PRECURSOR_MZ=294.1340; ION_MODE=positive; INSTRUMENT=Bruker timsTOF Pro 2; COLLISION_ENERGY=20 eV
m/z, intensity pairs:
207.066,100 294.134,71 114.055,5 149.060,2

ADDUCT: [M+H]+
FORMULA: C15H19NO5
FRAGMENTS: 207.066 C11H11O4+, 114.055 C5H8NO2+
SMILES: Cc1cc(C(=O)N2CCOCC2)cc(C)c1OCC(=O)O
